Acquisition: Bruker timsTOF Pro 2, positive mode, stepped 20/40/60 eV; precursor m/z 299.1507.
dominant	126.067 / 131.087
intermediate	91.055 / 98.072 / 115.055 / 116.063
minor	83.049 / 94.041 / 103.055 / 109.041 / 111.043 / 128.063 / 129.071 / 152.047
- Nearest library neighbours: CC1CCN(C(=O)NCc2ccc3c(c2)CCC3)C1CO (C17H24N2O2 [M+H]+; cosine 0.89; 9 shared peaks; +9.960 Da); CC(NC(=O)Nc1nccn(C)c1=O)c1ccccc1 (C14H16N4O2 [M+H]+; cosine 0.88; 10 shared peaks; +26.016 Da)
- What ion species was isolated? [M+H]+
- Which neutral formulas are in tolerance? C16H18N4O2 (+1.5 ppm), C12H23FO7 (+2.2 ppm), C12H26O6S (-5.3 ppm), C11H18F4N4O (+5.9 ppm), C11H24FN2O4P (-7.9 ppm); 28 CHNOPSFCl formulas within 10 ppm
- What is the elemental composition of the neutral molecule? C16H18N4O2
- Equivalents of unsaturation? 10
- Which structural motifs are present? urea, benzene ring
- Name: 1-[(4-cyclopropylphenyl)methyl]-3-(4-methyl-3-oxo-3,4-dihydropyrazin-2-yl)urea
- SMILES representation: Cn1ccnc(NC(=O)NCc2ccc(C3CC3)cc2)c1=O
